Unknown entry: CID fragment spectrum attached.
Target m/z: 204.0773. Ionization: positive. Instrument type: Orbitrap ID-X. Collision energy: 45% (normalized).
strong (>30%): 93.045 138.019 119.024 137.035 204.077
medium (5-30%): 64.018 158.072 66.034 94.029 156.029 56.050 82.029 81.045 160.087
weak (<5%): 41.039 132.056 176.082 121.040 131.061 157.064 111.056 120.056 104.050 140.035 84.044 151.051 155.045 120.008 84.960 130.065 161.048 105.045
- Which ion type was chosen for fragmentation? [M+H]+
- Neutral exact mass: 203.0695
- Looking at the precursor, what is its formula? C10H10N3O2+
- For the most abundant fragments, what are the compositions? 176.082 C9H10N3O+, 160.087 C9H10N3+, 158.072 C9H8N3+, 157.064 C9H7N3+, 132.056 C7H6N3+, 120.056 C6H6N3+, 41.039 C3H5+
- Assign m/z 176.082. C9H10N3O+
- Which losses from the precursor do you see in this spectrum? CO (carbon monoxide) to 176.082; CO2 (carbon dioxide) to 160.087; CH2O2 (formic acid (or H2O + CO)) to 158.072
- Top-ranked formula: C10H9N3O2
- Sum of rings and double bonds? 8
- Functional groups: carboxylic acid; pyridine
- Structure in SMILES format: O=C(O)c1ccc2nnc(C3CC3)n2c1
- Which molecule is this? 3-cyclopropyl-[1,2,4]triazolo[4,3-a]pyridine-6-carboxylic acid
